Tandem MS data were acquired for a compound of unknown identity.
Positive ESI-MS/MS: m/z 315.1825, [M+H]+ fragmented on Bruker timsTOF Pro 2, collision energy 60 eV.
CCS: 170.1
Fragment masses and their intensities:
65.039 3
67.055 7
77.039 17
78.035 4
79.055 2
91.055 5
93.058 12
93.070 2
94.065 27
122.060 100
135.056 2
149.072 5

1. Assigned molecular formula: C17H22N4O2
2. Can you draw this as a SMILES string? Cc1nnc(C2CC23CCN(C(=O)c2c(C)ccn2C)CC3)o1
